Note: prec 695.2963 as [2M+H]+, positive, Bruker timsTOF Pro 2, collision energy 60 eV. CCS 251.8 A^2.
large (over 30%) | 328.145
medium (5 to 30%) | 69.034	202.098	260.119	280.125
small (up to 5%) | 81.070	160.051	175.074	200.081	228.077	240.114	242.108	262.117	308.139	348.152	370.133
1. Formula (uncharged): C18H19F2N3O2
2. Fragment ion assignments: 328.145 C18H19FN3O2+; 280.125 C17H15FN3+; 260.119 C14H15FN3O+
3. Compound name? N-[3-(5-cyclopropyl-1,2,4-oxadiazol-3-yl)phenyl]-2-(2,2-difluorocyclopentyl)acetamide
4. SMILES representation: O=C(CC1CCCC1(F)F)Nc1cccc(-c2noc(C3CC3)n2)c1
